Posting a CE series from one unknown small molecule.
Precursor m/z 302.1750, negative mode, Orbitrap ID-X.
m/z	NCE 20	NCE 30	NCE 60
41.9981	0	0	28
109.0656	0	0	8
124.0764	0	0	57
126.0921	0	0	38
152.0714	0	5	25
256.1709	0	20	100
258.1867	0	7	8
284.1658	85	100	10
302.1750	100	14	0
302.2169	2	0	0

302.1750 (C18H24NO3-) is most intense at low collision energy but is overtaken by 256.1709 (C17H22NO-) at high collision energy.
Ionized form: [M-H]-. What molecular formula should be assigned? C18H25NO3. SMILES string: c1(CCC(C)NC(=O)C2CCCCC2C(=O)O)ccccc1. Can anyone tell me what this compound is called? 2-[(4-phenylbutan-2-yl)carbamoyl]cyclohexanecarboxylic acid.
